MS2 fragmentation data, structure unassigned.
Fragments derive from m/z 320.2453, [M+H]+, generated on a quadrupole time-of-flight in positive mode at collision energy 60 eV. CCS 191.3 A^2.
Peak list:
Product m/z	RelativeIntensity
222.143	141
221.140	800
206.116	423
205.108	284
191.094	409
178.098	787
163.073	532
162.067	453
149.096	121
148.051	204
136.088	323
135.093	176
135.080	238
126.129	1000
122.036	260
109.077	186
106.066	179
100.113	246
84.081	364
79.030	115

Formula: C17H29N5O
Smiles: CC1CCN(CCNC(=O)Nc2cnc(C(C)(C)C)nc2)CC1
